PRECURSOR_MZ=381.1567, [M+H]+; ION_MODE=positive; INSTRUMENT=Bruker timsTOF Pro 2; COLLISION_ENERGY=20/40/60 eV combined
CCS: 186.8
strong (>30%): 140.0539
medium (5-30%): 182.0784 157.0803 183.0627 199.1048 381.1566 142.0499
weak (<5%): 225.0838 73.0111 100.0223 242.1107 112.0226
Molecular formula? C18H22F2N4OS. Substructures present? aniline nitrogen; urea; benzene ring; pyrrolidine; thiazole; aryl fluoride. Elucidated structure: Cc1csc(C(C)(C)NC(=O)NC2CCN(c3c(F)cccc3F)C2)n1.
